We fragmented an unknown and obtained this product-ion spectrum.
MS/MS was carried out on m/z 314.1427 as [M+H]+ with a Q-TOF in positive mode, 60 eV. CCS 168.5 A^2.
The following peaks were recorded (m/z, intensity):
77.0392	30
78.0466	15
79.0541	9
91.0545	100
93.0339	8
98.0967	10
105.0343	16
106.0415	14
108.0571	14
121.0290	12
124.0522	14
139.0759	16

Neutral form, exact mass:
313.1348
Parent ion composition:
C15H24NO4S+
Peak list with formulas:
139.0759 C8H11O2+; 108.0571 C7H8O+; 105.0343 C7H5O+; 91.0545 C7H7+; 77.0392 C6H5+
Deduce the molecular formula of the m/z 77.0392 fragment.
C6H5+
Anyone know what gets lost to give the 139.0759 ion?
C7H13NO2S
Substructure-indicative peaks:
77.0392 = phenyl
Empirical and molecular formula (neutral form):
C15H23NO4S
Calc. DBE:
5
Which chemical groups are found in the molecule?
methoxy; sulfonamide; benzene ring; piperidine
Top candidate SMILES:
COc1cc(S(=O)(=O)N2CCCC(C)C2)c(OC)cc1C
